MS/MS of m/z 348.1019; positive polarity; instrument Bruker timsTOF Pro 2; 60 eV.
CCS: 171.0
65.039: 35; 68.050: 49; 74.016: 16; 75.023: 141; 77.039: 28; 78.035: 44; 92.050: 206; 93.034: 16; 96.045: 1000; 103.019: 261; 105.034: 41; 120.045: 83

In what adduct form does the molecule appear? [M+H]+
Formulas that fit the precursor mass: C16H17N3O4S (+1.9 ppm), C11H12F3N7O3 (-2.2 ppm), C9H11F6N7O (+4.9 ppm), C11H23FNO6PS (-6.2 ppm); 84 CHNOPSFCl formulas within 10 ppm
Chemical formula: C16H17N3O4S
Annotation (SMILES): NC(=O)c1cccc(S(=O)(=O)N2CCC(Oc3cccnc3)C2)c1
